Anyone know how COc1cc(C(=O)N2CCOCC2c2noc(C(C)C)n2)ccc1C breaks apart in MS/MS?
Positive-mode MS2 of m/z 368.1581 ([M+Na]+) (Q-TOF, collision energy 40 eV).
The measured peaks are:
-----
91.0552=0.06 <C7H7+>
109.0397=0.29 <C5H5N2O+>
121.0645=0.05 <C8H9O+>
149.0603=1.00 <C9H9O2+>
166.0460=0.02
174.0895=0.05
177.1036=0.20
368.1541=0.02 <C18H23N3NaO4+>
-----
